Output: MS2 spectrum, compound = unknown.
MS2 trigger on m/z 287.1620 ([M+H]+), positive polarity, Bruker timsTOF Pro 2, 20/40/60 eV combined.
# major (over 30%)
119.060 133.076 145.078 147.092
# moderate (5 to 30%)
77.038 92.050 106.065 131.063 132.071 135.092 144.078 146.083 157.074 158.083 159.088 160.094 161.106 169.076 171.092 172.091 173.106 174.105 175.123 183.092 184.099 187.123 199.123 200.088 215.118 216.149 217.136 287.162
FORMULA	C14H18N6O
SMILES	CC1CCN(C)c2ccccc2N1C(=O)Cn1cnnn1
